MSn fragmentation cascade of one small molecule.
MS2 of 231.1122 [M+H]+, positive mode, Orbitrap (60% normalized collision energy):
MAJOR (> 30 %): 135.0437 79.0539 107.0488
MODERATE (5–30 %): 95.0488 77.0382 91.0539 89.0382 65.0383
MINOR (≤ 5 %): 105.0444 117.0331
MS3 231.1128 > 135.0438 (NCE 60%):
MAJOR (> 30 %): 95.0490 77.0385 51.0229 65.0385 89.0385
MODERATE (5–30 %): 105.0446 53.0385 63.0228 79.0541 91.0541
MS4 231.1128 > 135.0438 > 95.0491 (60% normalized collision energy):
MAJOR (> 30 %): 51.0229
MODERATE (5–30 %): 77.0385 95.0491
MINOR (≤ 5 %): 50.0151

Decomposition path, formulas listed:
C13H15N2O2+ -(C5H8N2)-> C8H7O2+ -(C2O)-> C6H7O+
1. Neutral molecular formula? C13H14N2O2
2. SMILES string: Cc1cc(C)n(Cc2cccc(C(=O)O)c2)n1
